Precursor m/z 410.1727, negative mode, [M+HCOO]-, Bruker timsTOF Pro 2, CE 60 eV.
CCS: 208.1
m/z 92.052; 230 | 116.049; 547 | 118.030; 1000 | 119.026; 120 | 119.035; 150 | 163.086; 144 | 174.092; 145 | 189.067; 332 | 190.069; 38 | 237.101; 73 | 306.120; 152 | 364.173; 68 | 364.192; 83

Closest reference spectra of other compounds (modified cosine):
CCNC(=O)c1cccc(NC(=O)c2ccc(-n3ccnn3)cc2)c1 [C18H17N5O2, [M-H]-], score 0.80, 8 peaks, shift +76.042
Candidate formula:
C21H23N3O3
Proposed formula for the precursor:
C22H24N3O5-
What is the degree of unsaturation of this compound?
12
Any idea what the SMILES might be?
CCNC(=O)c1cccc(NC(=O)c2ccc3c(c2)CCN3C(=O)CC)c1
